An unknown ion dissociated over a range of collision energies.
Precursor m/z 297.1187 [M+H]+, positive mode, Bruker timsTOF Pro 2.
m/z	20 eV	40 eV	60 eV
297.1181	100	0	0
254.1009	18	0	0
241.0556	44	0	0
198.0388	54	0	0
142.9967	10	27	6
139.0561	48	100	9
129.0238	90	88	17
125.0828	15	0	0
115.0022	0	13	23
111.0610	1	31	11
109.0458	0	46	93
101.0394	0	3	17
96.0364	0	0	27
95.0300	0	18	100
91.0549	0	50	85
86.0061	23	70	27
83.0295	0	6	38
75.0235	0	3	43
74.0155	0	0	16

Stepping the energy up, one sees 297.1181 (C13H18FN4OS+) lose its lead to 95.0300 (C6H4F+).
Which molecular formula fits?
C13H17FN4OS
Structure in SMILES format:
CC(C)Cn1nnnc1SCCOc1ccccc1F
What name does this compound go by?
5-{[2-(2-fluorophenoxy)ethyl]sulfanyl}-1-(2-methylpropyl)-1H-1,2,3,4-tetrazole
